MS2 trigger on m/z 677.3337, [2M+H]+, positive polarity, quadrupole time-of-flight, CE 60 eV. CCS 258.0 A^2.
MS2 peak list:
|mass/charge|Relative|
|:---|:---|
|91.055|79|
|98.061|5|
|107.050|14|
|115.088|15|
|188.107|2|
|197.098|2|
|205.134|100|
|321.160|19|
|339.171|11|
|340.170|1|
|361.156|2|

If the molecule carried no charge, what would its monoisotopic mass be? 338.1630
Neutral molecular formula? C20H22N2O3
What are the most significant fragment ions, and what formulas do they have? 339.171 C20H23N2O3+, 321.160 C20H21N2O2+, 205.134 C12H17N2O+, 115.088 C5H11N2O+, 107.050 C7H7O+, 98.061 C5H8NO+, 91.055 C7H7+
What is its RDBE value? 11
Predicted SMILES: O=C(Cc1ccccc1O)NCC1CC(=O)N(Cc2ccccc2)C1
